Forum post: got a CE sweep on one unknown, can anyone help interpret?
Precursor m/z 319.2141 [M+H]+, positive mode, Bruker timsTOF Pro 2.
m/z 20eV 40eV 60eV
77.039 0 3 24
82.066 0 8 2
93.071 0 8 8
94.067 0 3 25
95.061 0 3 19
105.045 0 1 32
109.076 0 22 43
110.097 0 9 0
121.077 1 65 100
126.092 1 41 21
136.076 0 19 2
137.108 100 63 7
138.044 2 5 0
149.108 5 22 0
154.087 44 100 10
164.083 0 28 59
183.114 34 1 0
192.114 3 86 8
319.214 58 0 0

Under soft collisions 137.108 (C8H13N2+) leads; under hard collisions 121.077 (C7H9N2+) leads.
1. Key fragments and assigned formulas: 192.114 C10H14N3O+; 183.114 C9H15N2O2+; 164.083 C8H10N3O+; 154.087 C8H12NO2+; 149.108 C9H13N2+; 137.108 C8H13N2+; 136.076 C8H10NO+; 126.092 C7H12NO+
2. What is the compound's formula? C17H26N4O2
3. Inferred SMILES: Cn1ncc(C2CCC2)c1CNC(=O)N1CCC2CCC(O)C21
